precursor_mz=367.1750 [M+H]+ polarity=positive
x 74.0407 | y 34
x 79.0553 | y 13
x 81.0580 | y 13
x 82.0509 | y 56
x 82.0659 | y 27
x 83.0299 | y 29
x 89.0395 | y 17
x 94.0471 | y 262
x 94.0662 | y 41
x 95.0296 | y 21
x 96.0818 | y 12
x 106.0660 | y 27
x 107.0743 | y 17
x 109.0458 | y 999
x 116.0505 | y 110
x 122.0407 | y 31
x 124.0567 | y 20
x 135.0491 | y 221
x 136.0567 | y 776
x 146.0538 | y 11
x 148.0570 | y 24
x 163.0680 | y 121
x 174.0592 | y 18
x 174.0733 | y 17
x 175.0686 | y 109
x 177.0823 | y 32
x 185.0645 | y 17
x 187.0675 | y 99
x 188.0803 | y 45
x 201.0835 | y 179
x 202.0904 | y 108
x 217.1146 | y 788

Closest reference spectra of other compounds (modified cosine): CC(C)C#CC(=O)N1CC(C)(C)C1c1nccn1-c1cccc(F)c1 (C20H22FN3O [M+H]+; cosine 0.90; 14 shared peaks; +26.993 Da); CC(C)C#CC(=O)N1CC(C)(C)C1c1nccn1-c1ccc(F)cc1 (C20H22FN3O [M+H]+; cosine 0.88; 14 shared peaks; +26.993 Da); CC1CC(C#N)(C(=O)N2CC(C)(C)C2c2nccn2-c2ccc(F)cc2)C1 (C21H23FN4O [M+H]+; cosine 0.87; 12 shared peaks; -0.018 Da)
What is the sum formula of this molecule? C18H21F3N4O
Q: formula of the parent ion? C18H22F3N4O+
Which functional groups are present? amide, tertiary amine, benzene ring, imidazole, aryl fluoride
2D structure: CC1(C)CN(CC(=O)NCC(F)F)C1c1nccn1-c1ccc(F)cc1
Instrument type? Bruker timsTOF Pro 2
Energy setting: 60 eV
CCS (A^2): 181.8
